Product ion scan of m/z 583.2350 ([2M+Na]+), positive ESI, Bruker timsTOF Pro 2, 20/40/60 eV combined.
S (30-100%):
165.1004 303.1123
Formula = C14H17FN2O3
Smiles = NC(=O)CN(C(=O)c1c(O)cccc1F)C1CCCC1
